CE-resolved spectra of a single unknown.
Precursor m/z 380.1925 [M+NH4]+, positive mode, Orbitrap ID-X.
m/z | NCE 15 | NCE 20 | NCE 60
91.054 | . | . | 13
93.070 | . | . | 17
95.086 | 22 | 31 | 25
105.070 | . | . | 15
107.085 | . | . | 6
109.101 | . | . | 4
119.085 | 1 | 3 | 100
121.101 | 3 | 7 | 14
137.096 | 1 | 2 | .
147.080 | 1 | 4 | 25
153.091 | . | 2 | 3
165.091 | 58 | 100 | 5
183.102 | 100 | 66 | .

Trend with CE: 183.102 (C10H15O3+) dominant early, 119.085 (C9H11+) dominant late.
fragments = 183.102 C10H15O3+, 165.091 C10H13O2+, 147.080 C10H11O+, 121.101 C9H13+, 119.085 C9H11+, 105.070 C8H9+, 95.086 C7H11+, 93.070 C7H9+
formula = C16H26O9
smiles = CC1=C(COC2OC(CO)C(O)C(O)C2O)C(C(CO)C(=O)O)CC1
